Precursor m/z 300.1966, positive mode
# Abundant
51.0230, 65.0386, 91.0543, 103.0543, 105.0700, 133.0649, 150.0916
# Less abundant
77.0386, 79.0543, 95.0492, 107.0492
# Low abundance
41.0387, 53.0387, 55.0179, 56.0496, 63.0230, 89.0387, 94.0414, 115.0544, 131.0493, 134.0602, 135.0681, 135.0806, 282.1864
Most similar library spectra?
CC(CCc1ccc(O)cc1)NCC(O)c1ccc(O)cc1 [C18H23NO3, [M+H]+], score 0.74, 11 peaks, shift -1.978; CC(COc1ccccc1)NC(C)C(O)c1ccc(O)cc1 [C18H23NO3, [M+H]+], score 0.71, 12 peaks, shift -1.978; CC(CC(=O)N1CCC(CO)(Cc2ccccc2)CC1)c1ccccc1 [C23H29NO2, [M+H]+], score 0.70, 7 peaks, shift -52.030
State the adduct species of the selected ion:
[M+H]+
So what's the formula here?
C19H25NO2
Product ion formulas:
133.0649 C9H9O+, 105.0700 C8H9+, 91.0543 C7H7+
What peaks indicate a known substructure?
91.0543 = benzyl/tropylium; 77.0386 = phenyl
What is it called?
Lopac-N-153
Which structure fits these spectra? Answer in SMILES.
CC(CCc1ccccc1)NC(C)C(O)c1ccc(O)cc1
Instrument:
Orbitrap ID-X, MSn scans merged into one pseudo-MS2
Collision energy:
merged NCE 20/30/40/60
